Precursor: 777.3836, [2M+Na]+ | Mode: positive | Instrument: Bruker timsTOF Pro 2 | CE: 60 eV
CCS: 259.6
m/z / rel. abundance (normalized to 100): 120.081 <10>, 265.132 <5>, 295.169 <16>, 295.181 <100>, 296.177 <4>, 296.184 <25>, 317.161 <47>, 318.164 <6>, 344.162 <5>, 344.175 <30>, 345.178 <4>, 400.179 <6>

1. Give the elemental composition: C20H23N7O
2. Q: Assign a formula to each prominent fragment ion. 120.081 C8H10N+
3. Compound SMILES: Cc1cccc2c1N(C(=O)C1CCN(c3ccc4nnnn4n3)CC1)CCC2
